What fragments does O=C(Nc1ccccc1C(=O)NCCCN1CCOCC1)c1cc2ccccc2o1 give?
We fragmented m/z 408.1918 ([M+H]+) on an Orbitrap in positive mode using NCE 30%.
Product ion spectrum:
# + (0-5%)
126.091 [C7H12NO+]; 146.023 [C8H4NO2+]; 303.113 [C19H15N2O2+]
# ++ (5-30%)
408.192 [C23H26N3O4+]
# +++ (30-100%)
128.107 [C7H14NO+]; 145.133 [C7H17N2O+]; 264.065 [C16H10NO3+]; 321.123 [C19H17N2O3+]
